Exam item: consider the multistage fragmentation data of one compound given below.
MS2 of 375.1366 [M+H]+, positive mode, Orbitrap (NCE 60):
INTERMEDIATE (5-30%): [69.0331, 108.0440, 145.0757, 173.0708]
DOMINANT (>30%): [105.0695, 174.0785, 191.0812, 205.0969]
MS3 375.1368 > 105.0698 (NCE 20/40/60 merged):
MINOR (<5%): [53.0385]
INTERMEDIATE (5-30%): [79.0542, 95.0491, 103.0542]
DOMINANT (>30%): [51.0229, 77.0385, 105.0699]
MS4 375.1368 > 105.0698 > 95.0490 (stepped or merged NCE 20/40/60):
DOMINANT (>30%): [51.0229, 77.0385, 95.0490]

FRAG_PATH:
C19H23N2O4S+ -(C11H14N2O4S)-> C8H9+
- What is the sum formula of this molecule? C19H22N2O4S
- Structure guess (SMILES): COc1ccc(NS(=O)(=O)CCc2ccccc2)cc1N1CCCC1=O
